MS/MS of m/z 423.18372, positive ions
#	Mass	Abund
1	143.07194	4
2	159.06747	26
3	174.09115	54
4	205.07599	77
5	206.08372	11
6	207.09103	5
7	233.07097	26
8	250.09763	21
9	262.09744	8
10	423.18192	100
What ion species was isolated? [M+H]+. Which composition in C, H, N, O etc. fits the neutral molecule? C23H26N4O2S. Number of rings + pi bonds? 13. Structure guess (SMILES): Cc1ccccc1-c1ccc(N2CCN(S(=O)(=O)CCc3ccccc3)CC2)nn1. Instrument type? Orbitrap ID-X. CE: stepped or merged NCE 20/45/60.
